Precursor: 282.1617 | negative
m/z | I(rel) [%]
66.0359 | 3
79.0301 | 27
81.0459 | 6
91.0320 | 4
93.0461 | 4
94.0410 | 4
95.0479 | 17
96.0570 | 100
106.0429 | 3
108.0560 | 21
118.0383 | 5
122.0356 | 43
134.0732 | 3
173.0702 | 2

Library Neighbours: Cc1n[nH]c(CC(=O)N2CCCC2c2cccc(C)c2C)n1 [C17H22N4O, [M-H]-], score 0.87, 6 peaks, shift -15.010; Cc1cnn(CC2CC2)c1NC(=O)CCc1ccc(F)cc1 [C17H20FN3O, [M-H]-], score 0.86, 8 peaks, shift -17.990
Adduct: [M-H]-
Formula: C17H21N3O
Fragments: 122.0356 C5H4N3O-, 108.0560 C5H6N3-, 96.0570 C4H6N3-, 81.0459 C4H5N2-, 79.0301 C4H3N2-
Smiles: Cc1cnn(CC2CC2)c1NC(=O)CCc1ccccc1
Name: N-[1-(cyclopropylmethyl)-4-methyl-1H-pyrazol-5-yl]-3-phenylpropanamide
Instrument: Bruker timsTOF Pro 2
Collision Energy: 60 eV
Ccs: 172.8
